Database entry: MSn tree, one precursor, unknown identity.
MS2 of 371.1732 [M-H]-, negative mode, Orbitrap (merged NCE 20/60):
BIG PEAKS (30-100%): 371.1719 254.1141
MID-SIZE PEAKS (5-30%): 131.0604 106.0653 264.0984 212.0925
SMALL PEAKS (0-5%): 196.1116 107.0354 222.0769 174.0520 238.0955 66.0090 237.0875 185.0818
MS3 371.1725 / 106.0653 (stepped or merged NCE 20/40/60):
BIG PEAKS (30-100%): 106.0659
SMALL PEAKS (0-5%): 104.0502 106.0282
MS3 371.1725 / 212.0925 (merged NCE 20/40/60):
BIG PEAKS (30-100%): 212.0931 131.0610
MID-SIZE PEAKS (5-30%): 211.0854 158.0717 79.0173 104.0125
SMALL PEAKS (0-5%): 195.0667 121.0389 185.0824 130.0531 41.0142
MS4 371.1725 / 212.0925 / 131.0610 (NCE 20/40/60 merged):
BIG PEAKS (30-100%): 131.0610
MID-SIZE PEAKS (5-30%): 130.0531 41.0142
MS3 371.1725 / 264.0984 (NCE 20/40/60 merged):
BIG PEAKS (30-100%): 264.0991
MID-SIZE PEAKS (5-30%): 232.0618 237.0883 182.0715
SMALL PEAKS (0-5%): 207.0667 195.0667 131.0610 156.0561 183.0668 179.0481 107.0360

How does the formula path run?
C20H19N8-, minus C13H11N7 gives C7H8N-
C20H19N8-, minus C7H9N gives C13H10N7-
Q: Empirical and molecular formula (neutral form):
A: C20H20N8
Q: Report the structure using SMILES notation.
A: Cc1ccc(Nc2nc3c(N)nnc(N)c3nc2Nc2ccc(C)cc2)cc1
Q: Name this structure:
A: GNF-Pf-285
